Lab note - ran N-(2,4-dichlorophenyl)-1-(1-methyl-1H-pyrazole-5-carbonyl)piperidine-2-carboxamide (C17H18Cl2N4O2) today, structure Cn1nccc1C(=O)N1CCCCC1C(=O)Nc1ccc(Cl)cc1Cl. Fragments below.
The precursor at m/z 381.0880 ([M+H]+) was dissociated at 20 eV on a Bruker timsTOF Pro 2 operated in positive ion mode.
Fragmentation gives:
109.040 7
192.114 100
220.108 31
381.088 23
Collision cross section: 192.8
